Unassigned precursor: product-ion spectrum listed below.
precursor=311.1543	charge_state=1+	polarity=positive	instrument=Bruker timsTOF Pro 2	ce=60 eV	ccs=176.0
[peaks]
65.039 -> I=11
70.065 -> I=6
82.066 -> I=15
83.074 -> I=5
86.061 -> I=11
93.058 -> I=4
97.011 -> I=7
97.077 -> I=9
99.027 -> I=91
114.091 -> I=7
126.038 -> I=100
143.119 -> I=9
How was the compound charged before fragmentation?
[M+H]+
Formula:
C14H22N4O2S
Putative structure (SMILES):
CCc1cnc(CNC(=O)N2CC3OCCN(C)C3C2)s1
Compound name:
(4aS,7aR)-N-[(5-ethyl-1,3-thiazol-2-yl)methyl]-4-methyl-octahydropyrrolo[3,4-b][1,4]oxazine-6-carboxamide
